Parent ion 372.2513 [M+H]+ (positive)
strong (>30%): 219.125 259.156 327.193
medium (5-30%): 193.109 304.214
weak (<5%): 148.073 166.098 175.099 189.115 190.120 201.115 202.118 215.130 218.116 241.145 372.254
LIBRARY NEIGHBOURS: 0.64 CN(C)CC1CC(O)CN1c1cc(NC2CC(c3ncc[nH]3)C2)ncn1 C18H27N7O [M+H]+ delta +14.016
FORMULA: C19H29N7O
GROUPS: alcohol; tertiary amine; pyrrolidine; imidazole; pyrimidine
SMILES: CN(C)CC1CC(O)CN1c1cc(NC2CC(Cn3ccnc3)C2)ncn1
INSTRUMENT: Bruker timsTOF Pro 2
COLLISION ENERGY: 40 eV
CCS: 191.1
